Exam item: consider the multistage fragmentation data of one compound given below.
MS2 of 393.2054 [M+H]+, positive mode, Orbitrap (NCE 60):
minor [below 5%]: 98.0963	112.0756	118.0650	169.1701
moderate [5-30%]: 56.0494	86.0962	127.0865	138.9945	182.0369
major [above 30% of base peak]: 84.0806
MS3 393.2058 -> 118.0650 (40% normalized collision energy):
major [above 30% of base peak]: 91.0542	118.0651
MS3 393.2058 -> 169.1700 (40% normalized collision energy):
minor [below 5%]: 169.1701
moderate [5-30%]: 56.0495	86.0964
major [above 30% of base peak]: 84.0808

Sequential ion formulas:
C20H30ClN4O2+ -(C12H22ClN3O2)-> C8H8N+
C20H30ClN4O2+ -(C10H9ClN2O2)-> C10H21N2+
Q: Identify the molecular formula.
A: C20H29ClN4O2
Q: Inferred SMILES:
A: c1(Cl)ccccc1C(=O)NCCNC(=O)N1CCCC1CN1CCCCC1
